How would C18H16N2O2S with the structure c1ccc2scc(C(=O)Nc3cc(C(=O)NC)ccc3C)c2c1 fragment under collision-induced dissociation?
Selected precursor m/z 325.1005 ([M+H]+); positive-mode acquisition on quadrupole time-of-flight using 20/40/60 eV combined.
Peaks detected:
89.039:23[C7H5+] 91.055:3[C7H7+] 133.011:30[C8H5S+] 134.061:2[C8H8NO+] 135.027:3[C8H7S+] 160.040:2[C9H6NO2+] 161.006:100[C9H5OS+] 191.082:4[C10H11N2O2+] 233.084:4 248.054:2[C16H10NS+] 266.064:2[C16H12NOS+] 268.079:5[C16H14NOS+] 294.059:77[C17H12NO2S+] 296.057:5 325.101:20[C18H17N2O2S+]
Collision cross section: 183.6
